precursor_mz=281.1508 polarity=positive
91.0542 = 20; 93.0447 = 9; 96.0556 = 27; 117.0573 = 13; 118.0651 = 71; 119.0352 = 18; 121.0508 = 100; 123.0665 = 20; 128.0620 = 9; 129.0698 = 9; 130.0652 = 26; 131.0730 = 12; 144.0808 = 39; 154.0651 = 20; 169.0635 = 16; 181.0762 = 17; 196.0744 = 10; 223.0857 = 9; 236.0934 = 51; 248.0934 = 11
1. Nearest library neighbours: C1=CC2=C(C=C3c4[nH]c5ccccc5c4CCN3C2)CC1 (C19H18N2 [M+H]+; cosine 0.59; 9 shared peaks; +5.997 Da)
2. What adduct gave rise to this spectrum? [M+H]+
3. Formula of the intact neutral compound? C15H16N6
4. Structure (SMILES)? C1C(CCN)c2ccccc2N1c1ncnc2[nH]ncc12
5. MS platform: Orbitrap ID-X
6. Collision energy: NCE 60
